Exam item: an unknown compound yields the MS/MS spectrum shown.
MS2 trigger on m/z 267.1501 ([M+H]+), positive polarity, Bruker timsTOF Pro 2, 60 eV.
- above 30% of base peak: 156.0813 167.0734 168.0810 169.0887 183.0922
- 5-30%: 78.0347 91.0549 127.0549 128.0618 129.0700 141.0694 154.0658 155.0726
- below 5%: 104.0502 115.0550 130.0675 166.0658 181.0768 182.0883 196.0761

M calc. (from [M+H]+): 267.1501 - 1.0073 = 266.1428 Da
Taking C17H18N2O from the 14 candidates at 10 ppm (+3.4 ppm error, RDBE 10).
MS2 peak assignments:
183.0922 C12H11N2+, loss of C5H8O
169.0887 C12H11N+, loss of C5H8NO
168.0810 C12H10N+, loss of C5H9NO
167.0734 C12H9N+, loss of C5H10NO
156.0813 C11H10N+, loss of C6H9NO
Each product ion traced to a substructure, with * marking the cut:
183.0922 *NCc1ccc(-c2cccnc2)cc1
169.0887 *Cc1ccc(-c2cccnc2)cc1
168.0810 *Cc1ccc(-c2cccnc2)cc1
167.0734 *Cc1ccc(-c2cccnc2)cc1
Identification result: N-{[4-(pyridin-3-yl)phenyl]methyl}pent-4-enamide (C17H18N2O) with SMILES N(Cc1ccc(-c2cccnc2)cc1)C(=O)CCC=C.
